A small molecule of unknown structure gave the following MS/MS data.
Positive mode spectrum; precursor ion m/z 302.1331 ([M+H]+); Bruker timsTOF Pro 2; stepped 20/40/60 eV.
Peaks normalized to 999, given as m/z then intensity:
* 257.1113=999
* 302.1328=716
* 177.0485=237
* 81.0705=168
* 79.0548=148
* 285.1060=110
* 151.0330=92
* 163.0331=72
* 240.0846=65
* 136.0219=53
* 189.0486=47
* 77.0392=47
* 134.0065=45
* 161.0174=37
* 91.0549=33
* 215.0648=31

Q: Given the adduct [M+H]+, what is the neutral mass? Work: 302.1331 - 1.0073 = 301.1258 Da.
We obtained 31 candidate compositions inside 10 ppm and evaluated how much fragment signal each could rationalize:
C16H19N3OS +3.1 ppm, 100%
C15H21ClFNO2 +4.4 ppm, 93%
C14H21FNO3P +5.0 ppm, 84%
Second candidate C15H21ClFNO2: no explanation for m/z 136.0219. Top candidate C16H19N3OS: C7H6NS+.
Taking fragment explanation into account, C16H19N3OS ranks highest (+3.1 ppm; RDBE 9).
Fragment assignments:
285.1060 C16H17N2OS+, loss of ammonia (H3N)
257.1113 C15H17N2S+, loss of formamide (or NH3 + CO) (CH3NO)
177.0485 C9H9N2S+, loss of C7H11NO
81.0705 C6H9+, loss of C10H11N3OS
79.0548 C6H7+, loss of C10H13N3OS
Likely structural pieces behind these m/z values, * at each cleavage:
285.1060 *C(=O)C1CC2CCCCC2N1c1nc2ccccc2s1
257.1113 *C1CC2CCCCC2N1c1nc2ccccc2s1
81.0705 *C1CCCCC1*
79.0548 *C1CCCCC1*
Verdict: NC(=O)C1CC2CCCCC2N1c1nc2ccccc2s1 (formula C16H19N3OS).
